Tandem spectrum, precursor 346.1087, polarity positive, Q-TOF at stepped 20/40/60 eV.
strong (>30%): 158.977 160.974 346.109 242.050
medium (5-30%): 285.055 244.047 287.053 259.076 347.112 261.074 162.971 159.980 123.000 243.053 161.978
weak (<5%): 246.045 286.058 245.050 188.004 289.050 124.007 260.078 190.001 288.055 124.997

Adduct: [M+H]+. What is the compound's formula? C15H21Cl2N3O2. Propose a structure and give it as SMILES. O=C(NCCO)NC1CCN(Cc2cc(Cl)cc(Cl)c2)CC1. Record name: 1-{1-[(3,5-dichlorophenyl)methyl]piperidin-4-yl}-3-(2-hydroxyethyl)urea.
